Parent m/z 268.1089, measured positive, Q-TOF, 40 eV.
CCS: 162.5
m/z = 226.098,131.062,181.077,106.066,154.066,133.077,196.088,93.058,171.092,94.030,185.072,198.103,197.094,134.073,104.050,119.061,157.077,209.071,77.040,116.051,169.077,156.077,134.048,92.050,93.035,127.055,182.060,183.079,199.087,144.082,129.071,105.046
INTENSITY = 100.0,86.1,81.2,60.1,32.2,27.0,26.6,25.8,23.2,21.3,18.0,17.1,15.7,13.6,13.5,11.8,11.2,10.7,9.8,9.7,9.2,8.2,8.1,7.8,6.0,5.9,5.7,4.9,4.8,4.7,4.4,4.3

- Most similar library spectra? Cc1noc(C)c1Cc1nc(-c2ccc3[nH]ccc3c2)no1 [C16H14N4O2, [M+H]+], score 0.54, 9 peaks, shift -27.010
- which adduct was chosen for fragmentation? [M+H]+
- Monoisotopic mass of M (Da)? 267.1008
- Deduce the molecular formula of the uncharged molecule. C15H13N3O2
- Identify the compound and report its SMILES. c1c(-c2ccoc2)nn(-c2ccccc2)c1NC(C)=O
